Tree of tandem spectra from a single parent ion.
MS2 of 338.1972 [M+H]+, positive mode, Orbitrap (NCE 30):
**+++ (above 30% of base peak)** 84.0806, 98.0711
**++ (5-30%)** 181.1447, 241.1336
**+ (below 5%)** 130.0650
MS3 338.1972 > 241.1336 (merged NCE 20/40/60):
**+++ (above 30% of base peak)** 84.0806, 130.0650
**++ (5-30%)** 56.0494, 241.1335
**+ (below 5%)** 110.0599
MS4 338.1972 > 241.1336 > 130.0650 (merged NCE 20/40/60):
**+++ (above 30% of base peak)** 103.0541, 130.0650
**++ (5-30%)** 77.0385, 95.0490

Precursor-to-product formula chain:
C19H24N5O+ -(C4H7N3)-> C15H17N2O+ -(C6H9NO)-> C9H8N+
- Identify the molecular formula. C19H23N5O
- Name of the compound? 1-[2-(4-ETHYL-4H-1,2,4-TRIAZOL-3-YL)PIPERIDIN-1-YL]-2-(1H-INDOL-3-YL)ETHAN-1-ONE
- 2D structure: [nH]1cc(CC(=O)N2CCCCC2c2nncn2CC)c2ccccc12
